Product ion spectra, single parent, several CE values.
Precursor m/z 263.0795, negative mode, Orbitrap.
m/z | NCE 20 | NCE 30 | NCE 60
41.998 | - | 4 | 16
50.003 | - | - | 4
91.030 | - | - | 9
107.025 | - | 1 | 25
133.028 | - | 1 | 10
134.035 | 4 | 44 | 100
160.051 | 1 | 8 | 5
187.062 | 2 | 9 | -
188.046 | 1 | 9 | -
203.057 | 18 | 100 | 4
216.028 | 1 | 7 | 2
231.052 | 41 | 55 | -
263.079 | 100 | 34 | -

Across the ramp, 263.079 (C11H11N4O4-) is the base peak at the low end and 134.035 (C6H4N3O-) at the high end.
Adduct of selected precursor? [M-H]-. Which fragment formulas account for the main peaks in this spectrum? 231.052 C10H7N4O3-; 203.057 C9H7N4O2-; 134.035 C6H4N3O-; 41.998 CNO-. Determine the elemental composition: C11H12N4O4. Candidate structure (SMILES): COC(=O)C(C)NC(=O)c1ccc2[nH]c(=O)[nH]c2n1.
